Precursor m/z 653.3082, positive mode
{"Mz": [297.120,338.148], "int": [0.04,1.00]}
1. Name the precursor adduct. [2M+Na]+
2. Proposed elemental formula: C17H21N3O3
3. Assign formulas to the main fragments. 338.148 C17H21N3NaO3+
4. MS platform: Bruker timsTOF Pro 2
5. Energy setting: 20/40/60 eV combined
6. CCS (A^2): 261.7
